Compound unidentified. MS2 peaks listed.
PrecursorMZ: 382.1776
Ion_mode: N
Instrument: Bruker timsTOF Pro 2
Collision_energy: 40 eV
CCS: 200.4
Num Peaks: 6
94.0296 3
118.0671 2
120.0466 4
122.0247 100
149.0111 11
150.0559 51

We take [M-H]-, so the intact neutral weighs 382.1776 + 1.0073 = 383.1849 Da.
Neutral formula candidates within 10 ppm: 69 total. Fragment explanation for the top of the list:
C14H25N9O2S -0.8 ppm, 100%
C21H25N3O4 +1.0 ppm, 100%
C11H23F2N9O4 +2.0 ppm, 100%
C18H26FN3O5 -2.0 ppm, 100%
Parsimony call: C21H25N3O4 (+1.0 ppm, RDBE 11) beats C14H25N9O2S, which covers the fragments equally but needs more heteroatom kinds.
Top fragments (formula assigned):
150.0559 C8H8NO2-, loss of C13H16N2O2
149.0111 C7H3NO3-, loss of C14H21N2O
122.0247 C6H4NO2-, loss of C15H20N2O2
120.0466 C7H6NO-, loss of C14H18N2O3
94.0296 C5H4NO-, loss of C16H20N2O3
Observed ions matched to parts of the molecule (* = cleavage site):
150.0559 *Nc1ccc2c(c1)OCCO2
120.0466 *NC(=O)c1ccc(*)cc1
The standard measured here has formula C21H25N3O4 and structure CNC(=O)c1ccc(CN(C)C(C)C(=O)Nc2ccc3c(c2)OCCO3)cc1.
